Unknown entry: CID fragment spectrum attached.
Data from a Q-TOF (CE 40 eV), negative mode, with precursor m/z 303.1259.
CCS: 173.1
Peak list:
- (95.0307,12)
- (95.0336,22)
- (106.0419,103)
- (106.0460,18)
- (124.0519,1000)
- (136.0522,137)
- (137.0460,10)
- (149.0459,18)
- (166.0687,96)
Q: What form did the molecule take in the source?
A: [M-H]-
Q: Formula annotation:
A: C15H17FN4O2
Q: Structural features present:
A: amide, benzene ring, pyrazole, aryl fluoride
Q: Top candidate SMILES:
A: Cc1cc(C(=O)NCC(Cc2ccc(F)cc2)C(N)=O)[nH]n1
